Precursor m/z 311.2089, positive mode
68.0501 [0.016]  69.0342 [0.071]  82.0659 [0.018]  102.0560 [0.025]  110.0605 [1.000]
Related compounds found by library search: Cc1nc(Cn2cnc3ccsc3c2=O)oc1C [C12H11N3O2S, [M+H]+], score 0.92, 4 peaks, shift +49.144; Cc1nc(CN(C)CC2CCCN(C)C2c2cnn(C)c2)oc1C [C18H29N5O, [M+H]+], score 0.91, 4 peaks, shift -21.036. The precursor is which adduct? [M+H]+. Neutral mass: 310.2005. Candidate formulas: C14H31ClN2O3 (-2.2 ppm), C15H26N4O3 (+3.7 ppm), C20H26N2O (-9.3 ppm); 14 CHNOPSFCl formulas within 10 ppm. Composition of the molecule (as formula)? C15H26N4O3. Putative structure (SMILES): CCN(CC(=O)NC(C)(C)C)C(=O)NCc1nc(C)c(C)o1. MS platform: Bruker timsTOF Pro 2. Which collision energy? 60 eV.
